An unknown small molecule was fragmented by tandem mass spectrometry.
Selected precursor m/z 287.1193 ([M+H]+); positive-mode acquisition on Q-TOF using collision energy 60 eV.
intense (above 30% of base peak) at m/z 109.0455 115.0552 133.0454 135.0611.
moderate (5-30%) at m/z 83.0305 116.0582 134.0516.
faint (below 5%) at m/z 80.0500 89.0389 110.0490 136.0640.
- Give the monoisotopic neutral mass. 286.1118
- Composition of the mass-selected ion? C16H16FN2O2+
- What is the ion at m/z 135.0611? C9H8F+
- If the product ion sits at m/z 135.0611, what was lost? C7H8N2O2
- Proposed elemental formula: C16H15FN2O2
- What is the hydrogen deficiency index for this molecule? 10
- SMILES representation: O=C(NC1CCc2cc(F)ccc21)c1cc(C2CC2)no1
- Name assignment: 3-cyclopropyl-N-(5-fluoro-2,3-dihydro-1H-inden-1-yl)-1,2-oxazole-5-carboxamide
